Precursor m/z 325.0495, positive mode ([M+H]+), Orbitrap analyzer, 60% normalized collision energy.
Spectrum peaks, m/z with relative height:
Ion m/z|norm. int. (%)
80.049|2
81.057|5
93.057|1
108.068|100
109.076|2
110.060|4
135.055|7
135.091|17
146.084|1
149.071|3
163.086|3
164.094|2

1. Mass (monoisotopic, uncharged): 324.0432
2. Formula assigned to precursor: C15H15Cl2N2O2+
3. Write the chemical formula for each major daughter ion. 135.091 C8H11N2+, 135.055 C7H7N2O+, 108.068 C6H8N2+
4. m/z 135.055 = C7H7N2O+
5. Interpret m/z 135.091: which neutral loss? C7H4Cl2O2
6. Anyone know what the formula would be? C15H14Cl2N2O2
7. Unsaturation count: 9
8. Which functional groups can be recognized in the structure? amide, benzene ring, pyridine, aryl chloride
9. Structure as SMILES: Cc1ccnc(NC(=O)C(C)Oc2ccc(Cl)cc2Cl)c1
